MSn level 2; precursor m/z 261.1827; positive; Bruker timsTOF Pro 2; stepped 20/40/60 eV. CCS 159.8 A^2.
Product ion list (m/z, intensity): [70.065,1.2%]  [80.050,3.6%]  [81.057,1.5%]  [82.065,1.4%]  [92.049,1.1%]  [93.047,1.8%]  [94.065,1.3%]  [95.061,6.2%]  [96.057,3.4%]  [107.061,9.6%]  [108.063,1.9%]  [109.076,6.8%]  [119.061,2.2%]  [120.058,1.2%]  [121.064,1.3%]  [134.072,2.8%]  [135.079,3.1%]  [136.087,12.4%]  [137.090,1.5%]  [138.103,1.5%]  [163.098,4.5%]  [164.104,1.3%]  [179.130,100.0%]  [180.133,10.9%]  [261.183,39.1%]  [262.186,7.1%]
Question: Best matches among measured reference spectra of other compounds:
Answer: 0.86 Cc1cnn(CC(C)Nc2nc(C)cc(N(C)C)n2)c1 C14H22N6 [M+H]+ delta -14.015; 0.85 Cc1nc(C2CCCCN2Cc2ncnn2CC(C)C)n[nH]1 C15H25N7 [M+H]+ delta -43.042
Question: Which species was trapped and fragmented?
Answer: [M+H]+
Question: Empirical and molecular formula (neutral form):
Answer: C13H20N6
Question: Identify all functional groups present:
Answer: pyrazole; pyrimidine
Question: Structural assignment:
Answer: Cc1cnn(CCNc2nc(C)cc(N(C)C)n2)c1
